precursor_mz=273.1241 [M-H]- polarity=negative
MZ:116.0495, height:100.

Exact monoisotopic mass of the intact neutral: 274.1317
Candidate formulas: C12H22ClF3O (+0.9 ppm), C15H18N2O3 (-1.3 ppm), C11H22F3O2P (+1.6 ppm), C7H20ClFN6O2 (-2.4 ppm), C10H18F4N2O2 (+3.4 ppm); 11 CHNOPSFCl formulas within 5 ppm
Which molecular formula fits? C15H18N2O3
Can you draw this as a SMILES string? CCC(C)C(NC(=O)c1cc2ccccc2[nH]1)C(=O)O
Which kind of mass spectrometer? Orbitrap ID-X
Collision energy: NCE 60
